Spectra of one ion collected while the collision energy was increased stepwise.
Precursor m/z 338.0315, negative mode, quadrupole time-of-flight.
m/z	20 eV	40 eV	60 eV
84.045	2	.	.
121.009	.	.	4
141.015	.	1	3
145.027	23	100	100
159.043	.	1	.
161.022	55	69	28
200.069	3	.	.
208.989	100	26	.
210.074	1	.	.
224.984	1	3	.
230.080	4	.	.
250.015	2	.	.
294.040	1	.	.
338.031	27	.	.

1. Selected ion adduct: [M-H]-
2. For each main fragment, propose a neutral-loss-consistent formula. 145.027 C7H4F3-
3. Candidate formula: C12H12F3NO5S
4. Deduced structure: O=C(O)C1COCCN1S(=O)(=O)c1ccc(C(F)(F)F)cc1
